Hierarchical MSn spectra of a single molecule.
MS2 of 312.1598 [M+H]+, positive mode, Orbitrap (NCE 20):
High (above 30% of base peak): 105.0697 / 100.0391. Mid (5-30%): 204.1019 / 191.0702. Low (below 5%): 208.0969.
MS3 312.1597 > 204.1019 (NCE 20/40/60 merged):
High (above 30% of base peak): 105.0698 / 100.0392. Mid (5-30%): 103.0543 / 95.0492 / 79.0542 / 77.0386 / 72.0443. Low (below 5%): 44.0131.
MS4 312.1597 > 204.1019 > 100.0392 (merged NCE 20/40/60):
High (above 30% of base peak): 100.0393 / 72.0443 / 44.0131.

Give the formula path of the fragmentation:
C19H22NO3+ -(C7H8O)-> C12H14NO2+ -(C8H8)-> C4H6NO2+
FORMULA: C19H21NO3
NAME: 4-methylphenyl 4-oxo-4-[(1-phenylethyl)amino]butanoate
SMILES: Cc1ccc(OC(=O)CCC(=O)NC(C)c2ccccc2)cc1
